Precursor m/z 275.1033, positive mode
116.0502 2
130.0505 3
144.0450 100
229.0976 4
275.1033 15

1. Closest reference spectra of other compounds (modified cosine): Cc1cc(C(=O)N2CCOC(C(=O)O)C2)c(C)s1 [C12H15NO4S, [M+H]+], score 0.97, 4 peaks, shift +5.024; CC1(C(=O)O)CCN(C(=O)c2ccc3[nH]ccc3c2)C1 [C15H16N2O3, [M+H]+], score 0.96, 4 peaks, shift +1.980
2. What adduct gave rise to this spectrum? [M+H]+
3. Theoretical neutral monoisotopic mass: 274.0954
4. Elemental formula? C14H14N2O4
5. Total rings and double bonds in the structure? 9
6. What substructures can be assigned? carboxylic acid; amide; benzene ring; indole; morpholine
7. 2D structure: O=C(O)C1CN(C(=O)c2ccc3[nH]ccc3c2)CCO1
8. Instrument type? Bruker timsTOF Pro 2
9. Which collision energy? 20 eV
10. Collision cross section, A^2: 159.7
